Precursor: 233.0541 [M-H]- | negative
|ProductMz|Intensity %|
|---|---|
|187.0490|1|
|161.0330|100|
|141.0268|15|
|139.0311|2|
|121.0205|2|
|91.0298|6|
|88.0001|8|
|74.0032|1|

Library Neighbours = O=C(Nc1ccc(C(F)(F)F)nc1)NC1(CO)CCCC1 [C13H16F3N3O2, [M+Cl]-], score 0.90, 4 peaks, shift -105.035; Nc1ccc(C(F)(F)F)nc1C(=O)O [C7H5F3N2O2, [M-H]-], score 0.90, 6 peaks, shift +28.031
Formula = C9H9F3N2O2
Groups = carboxylic acid; imidazole; trifluoromethyl
Name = 2-(trifluoromethyl)-5H,6H,7H,8H-imidazo[1,2-a]pyridine-8-carboxylic acid
Smiles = O=C(O)C1CCCn2cc(C(F)(F)F)nc21
Instrument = Orbitrap ID-X
Collision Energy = 60% (normalized)
